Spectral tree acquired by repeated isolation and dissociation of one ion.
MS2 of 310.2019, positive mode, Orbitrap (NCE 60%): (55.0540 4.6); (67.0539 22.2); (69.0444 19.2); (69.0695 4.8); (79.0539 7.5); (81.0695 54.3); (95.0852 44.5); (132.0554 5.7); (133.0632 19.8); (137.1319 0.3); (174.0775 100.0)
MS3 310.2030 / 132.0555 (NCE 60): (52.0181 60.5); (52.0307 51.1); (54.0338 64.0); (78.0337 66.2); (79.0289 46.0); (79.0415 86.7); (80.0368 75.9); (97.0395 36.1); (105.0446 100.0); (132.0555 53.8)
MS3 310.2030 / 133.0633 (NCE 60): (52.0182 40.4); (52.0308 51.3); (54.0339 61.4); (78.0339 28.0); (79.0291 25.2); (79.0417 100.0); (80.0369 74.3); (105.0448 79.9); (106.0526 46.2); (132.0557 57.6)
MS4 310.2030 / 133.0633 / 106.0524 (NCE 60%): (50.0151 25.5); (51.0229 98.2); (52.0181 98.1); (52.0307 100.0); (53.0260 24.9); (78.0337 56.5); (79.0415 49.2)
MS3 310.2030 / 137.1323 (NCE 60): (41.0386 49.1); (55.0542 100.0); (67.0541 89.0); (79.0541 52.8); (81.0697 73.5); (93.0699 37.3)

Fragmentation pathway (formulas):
C18H24N5+, minus C11H18N2 gives C7H6N3+
C18H24N5+, minus C11H17N2 gives C7H7N3+, minus CHN gives C6H6N2+
C18H24N5+, minus C8H7N5 gives C10H17+
adduct: [M+H]+
formula: C18H23N5
smiles: c1cnc(-c2ccnc(NC3CCC4CCCCC4C3)n2)cn1
